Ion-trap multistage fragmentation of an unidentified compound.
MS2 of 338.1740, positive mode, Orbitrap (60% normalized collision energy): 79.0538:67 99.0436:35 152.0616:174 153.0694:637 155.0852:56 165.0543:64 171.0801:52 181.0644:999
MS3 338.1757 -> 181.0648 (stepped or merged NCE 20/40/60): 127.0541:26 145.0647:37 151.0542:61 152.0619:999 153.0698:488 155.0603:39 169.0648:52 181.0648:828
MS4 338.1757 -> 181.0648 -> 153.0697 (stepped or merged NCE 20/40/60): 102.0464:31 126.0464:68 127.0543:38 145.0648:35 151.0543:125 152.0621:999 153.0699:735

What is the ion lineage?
C21H24NO3+ -(C8H15NO2)-> C13H9O+ -(CO)-> C12H9+
1. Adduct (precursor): [M+H]+
2. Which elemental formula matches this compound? C21H23NO3
3. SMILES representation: c1cccc(-c2ccc(C(=O)NC3CCC4OCCOC4C3)cc2)c1
